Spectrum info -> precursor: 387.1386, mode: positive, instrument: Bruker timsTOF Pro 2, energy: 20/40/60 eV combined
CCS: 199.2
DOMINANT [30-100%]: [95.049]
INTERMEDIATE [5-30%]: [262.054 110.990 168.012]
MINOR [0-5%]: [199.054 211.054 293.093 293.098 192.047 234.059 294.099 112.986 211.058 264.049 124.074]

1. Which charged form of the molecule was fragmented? [M+H]+
2. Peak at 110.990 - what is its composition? C5H3OS+
3. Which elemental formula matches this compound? C20H22N2O4S
4. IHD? 11
5. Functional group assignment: amide, furan, thiophene
6. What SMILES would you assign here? Cc1ccc(CN(C)C(=O)c2ccc(C(=O)N(C)Cc3ccc(C)o3)s2)o1
